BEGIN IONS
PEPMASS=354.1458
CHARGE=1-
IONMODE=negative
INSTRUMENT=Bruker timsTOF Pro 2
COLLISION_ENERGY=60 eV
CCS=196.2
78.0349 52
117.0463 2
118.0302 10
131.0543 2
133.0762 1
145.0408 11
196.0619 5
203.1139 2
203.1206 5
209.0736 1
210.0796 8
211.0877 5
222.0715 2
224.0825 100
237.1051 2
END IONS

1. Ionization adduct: [M-H]-
2. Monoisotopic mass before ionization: 355.1532
3. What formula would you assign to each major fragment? 224.0825 C13H10N3O-; 211.0877 C13H11N2O-; 203.1206 C12H15N2O-; 118.0302 C7H4NO-; 78.0349 C5H4N-
4. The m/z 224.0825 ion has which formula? C13H10N3O-
5. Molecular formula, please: C19H21N3O4
6. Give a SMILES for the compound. CN(C(=O)c1ccncc1)c1ccc(CNC(=O)C(C)(C)C(=O)O)cc1
7. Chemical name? 2,2-dimethyl-2-({[4-(N-methylpyridine-4-amido)phenyl]methyl}carbamoyl)acetic acid
